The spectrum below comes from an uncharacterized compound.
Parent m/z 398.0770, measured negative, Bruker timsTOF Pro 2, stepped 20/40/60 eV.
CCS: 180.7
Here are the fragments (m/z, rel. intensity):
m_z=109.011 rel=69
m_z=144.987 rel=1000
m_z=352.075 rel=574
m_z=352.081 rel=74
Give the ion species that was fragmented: [M+HCOO]-
Neutral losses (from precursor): CH2O2 (formic acid from the adduct) to 352.075
From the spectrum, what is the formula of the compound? C15H16ClF4NO2
Structure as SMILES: O=C(COc1ccc(F)cc1Cl)NC1CCCCC1C(F)(F)F
Identified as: 2-(2-chloro-4-fluorophenoxy)-N-[2-(trifluoromethyl)cyclohexyl]acetamide
